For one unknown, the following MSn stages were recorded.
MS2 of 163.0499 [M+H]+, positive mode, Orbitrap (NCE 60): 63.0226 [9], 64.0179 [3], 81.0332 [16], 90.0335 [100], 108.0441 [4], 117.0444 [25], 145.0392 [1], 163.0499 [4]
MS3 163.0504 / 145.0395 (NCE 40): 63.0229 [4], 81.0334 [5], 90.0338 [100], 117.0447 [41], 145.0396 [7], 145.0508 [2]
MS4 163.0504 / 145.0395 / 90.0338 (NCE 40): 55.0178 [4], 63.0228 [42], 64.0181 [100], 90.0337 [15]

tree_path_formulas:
C8H7N2O2+, minus H2O gives C8H5N2O+, minus C2HNO gives C6H4N+
Formula	C8H6N2O2
Name	1H-Indazole-7-carboxylic acid
Smiles	c1ccc2cn[nH]c2c1C(=O)O
